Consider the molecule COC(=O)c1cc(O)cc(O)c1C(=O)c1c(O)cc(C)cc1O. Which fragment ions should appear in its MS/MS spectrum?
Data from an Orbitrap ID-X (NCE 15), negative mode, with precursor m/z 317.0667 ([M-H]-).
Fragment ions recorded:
strong (>30%): 193.014 241.050
medium (5-30%): 285.039 317.065
